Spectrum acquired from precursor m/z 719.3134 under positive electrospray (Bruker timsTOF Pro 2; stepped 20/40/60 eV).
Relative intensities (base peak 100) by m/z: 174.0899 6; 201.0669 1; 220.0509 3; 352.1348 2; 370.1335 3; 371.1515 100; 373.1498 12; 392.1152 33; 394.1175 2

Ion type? [2M+Na]+
Neutral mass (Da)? 348.1620
Formula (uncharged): C17H24N4O2S
Predicted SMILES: CC(C)(C)c1nnc(CNC(=O)NC(CO)Cc2ccccc2)s1
